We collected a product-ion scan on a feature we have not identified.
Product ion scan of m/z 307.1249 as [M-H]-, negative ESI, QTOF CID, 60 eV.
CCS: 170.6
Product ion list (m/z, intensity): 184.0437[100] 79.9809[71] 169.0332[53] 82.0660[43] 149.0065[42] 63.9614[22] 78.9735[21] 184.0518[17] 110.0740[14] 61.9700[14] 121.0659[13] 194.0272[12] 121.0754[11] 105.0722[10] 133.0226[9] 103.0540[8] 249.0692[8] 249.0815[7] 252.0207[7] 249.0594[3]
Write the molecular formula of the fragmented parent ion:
C14H19N4O2S-
What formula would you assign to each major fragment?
184.0437 C8H10NO2S-, 169.0332 C8H9O2S-, 79.9809 H2NO2S-
Seeing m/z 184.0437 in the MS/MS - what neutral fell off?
C6H9N3
Give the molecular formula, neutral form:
C14H20N4O2S
Structure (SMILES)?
O=S(=O)(NCc1c(C)nnn1CC)c1ccccc1CC
